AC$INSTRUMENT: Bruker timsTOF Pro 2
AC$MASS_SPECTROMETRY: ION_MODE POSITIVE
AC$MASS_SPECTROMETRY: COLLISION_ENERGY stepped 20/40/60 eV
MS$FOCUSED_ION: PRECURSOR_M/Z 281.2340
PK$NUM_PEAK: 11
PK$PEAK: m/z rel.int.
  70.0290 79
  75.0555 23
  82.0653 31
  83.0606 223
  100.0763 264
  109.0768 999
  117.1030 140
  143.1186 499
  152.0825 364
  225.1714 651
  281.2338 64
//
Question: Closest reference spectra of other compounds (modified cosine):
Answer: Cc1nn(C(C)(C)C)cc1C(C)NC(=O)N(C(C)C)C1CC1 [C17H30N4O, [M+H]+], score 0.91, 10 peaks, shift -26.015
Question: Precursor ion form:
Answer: [M+H]+
Question: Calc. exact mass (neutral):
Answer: 280.2263
Question: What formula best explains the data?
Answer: C15H28N4O
Question: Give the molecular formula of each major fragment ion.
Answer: 225.1714 C11H21N4O+, 152.0825 C7H10N3O+, 143.1186 C7H15N2O+, 117.1030 C5H13N2O+, 109.0768 C6H9N2+, 100.0763 C5H10NO+, 83.0606 C4H7N2+, 70.0290 C3H4NO+
Question: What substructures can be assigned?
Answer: urea; pyrazole
Question: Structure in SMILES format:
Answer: Cc1nn(C(C)(C)C)cc1C(C)NC(=O)N(C)C(C)C
